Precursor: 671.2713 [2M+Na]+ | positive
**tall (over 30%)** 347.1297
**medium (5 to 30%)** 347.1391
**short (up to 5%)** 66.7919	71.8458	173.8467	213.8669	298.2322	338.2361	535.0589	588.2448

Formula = C15H18F2N4O2
Instrument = Bruker timsTOF Pro 2
Collision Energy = 20 eV
Ccs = 228.9
